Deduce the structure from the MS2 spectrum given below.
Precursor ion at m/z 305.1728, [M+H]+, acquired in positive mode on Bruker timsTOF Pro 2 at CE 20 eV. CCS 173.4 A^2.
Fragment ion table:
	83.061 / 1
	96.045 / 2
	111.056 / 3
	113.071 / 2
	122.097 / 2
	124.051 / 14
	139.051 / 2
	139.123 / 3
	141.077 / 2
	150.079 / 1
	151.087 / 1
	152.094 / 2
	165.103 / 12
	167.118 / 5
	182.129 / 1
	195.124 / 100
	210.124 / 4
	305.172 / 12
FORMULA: C14H20N6O2
GROUPS: amide
SMILES: Cc1c(C(=O)NC(c2nc(C3CC3)no2)C(C)C)nnn1C
